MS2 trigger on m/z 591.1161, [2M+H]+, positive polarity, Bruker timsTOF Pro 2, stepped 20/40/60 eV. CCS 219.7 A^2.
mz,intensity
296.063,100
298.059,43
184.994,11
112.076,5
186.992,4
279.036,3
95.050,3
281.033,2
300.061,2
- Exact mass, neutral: 295.0546
- What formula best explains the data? C13H14ClN3OS
- Parent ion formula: C26H29Cl2N6O2S2+
- Major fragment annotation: 279.036 C13H12ClN2OS+; 112.076 C6H10NO+; 95.050 C6H7O+
- Tentative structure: O=C1CCCC(CNc2nc3cc(Cl)ccc3s2)N1
